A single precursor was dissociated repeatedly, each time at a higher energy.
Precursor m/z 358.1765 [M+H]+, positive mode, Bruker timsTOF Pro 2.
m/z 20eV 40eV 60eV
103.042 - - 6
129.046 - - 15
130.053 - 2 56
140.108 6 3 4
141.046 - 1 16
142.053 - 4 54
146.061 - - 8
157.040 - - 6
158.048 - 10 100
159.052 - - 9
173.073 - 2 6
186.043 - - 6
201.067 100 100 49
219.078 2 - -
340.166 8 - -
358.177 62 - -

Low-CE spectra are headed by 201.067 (C11H9N2O2+); high-CE spectra are headed by 158.048 (C9H6N2O+).
Question: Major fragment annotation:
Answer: 201.067 C11H9N2O2+, 158.048 C9H6N2O+, 142.053 C9H6N2+, 141.046 C9H5N2+, 130.053 C8H6N2+, 129.046 C8H5N2+
Question: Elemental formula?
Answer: C19H23N3O4
Question: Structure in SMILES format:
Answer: COc1ccc(-n2ccc(C(=O)N3CCCCC3CCC(=O)O)n2)cc1
Question: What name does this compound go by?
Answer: 3-{1-[1-(4-methoxyphenyl)-1H-pyrazole-3-carbonyl]piperidin-2-yl}propanoic acid
